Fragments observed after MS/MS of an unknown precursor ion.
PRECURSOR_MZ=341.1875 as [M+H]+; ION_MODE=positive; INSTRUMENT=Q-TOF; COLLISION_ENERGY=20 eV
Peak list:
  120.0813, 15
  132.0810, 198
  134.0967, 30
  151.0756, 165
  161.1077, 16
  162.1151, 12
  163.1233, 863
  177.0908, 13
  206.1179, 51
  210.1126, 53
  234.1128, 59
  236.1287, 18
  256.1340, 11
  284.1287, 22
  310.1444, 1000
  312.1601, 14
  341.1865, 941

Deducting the [M+H]+ adduct from the precursor gives 341.1875 - 1.0073 = 340.1802 Da.
40 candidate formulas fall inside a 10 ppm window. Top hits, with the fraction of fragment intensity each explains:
C17H25FN2O4 +1.1 ppm, 58%
C13H24N8OS +2.5 ppm, 87%
C20H24N2O3 +4.5 ppm, 99%
C18H26F2N2S +5.1 ppm, 91%
Evidence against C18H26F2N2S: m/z 151.0756 is matched only by C9H11O2+ from C20H24N2O3.
Formula C20H24N2O3 matches the most product ion signal (+4.5 ppm, 10 rings plus double bonds).
Assign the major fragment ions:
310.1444 C19H20NO3+, loss of methylamine (CH5N)
234.1128 C13H16NO3+, loss of C7H9N
210.1126 C11H16NO3+, loss of C9H9N
206.1179 C12H16NO2+, loss of C8H9NO
163.1233 C10H15N2+, loss of C10H10O3
151.0756 C9H11O2+, loss of C11H14N2O
132.0810 C9H10N+, loss of C11H15NO3
Bond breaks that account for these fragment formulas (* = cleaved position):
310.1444 *CCN(C(=O)Cc1ccc(OC)c(OC)c1)c1ccccc1C*
210.1126 *CN(*)C(=O)Cc1ccc(OC)c(OC)c1
163.1233 *N1CCN(C)Cc2ccccc21
151.0756 *Cc1ccc(OC)c(OC)c1
Thus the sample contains 2-(3,4-dimethoxyphenyl)-1-(4-methyl-2,3,4,5-tetrahydro-1H-1,4-benzodiazepin-1-yl)ethan-1-one (C20H24N2O3), drawn as COc1ccc(CC(=O)N2CCN(C)Cc3ccccc32)cc1OC.
